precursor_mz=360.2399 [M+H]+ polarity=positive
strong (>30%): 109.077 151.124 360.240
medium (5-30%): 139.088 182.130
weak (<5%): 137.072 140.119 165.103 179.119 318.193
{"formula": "C19H29N5O2", "rdbe": "8", "smiles": "Cc1nnc(C2CCCN(C(=O)Cc3c(C)nn(C(C)C)c3C)C2C)o1", "instrument": "Bruker timsTOF Pro 2", "collision_energy": "20/40/60 eV combined", "ccs": "184.9"}
